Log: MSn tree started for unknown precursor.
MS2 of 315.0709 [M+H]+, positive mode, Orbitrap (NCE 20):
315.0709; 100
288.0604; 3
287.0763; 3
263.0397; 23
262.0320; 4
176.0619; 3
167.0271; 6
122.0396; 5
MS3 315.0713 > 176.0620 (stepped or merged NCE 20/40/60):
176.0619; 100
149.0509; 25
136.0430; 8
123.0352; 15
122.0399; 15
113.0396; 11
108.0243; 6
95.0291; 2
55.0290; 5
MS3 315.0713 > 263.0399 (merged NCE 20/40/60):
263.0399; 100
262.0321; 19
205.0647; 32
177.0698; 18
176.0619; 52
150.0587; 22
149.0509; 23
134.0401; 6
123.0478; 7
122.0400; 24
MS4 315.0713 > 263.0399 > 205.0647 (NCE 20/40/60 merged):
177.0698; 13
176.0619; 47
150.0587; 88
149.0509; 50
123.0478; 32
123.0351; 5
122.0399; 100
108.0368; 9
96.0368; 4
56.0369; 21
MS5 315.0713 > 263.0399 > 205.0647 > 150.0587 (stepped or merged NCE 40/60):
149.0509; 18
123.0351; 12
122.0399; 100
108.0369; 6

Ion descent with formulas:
C15H12FN4OS+ -(C4H4)-> C11H8FN4OS+
formula	C15H11FN4OS
name	3-(but-2-yn-1-ylsulfanyl)-7-(4-fluorophenyl)-7H,8H-[1,2,4]triazolo[4,3-a]pyrazin-8-one
smiles	CC#CCSc1nnc2c(=O)n(-c3ccc(F)cc3)ccn12
